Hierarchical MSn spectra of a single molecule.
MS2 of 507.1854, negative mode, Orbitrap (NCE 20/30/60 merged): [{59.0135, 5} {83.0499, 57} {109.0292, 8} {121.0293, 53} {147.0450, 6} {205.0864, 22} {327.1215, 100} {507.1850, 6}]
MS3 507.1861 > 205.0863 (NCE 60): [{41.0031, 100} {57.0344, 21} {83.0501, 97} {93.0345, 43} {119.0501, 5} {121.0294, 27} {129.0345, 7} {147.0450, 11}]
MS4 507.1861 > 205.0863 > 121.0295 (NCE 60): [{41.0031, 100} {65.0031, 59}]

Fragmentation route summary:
C25H31O11- -(C13H18O8)-> C12H13O3- -(C5H8O)-> C7H5O2-
Selected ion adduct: [M-H]-. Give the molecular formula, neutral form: C25H32O11. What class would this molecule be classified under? Diarylheptanoids / Linear diarylheptanoids. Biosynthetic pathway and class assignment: Shikimates and Phenylpropanoids / Diarylheptanoids / Linear diarylheptanoids. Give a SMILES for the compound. O=C(CCc1ccc(O)c(O)c1)CC(CCc1ccc(O)c(O)c1)OC1OC(CO)C(O)C(O)C1O. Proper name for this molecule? Hirsutanonol5-O-glucoside.
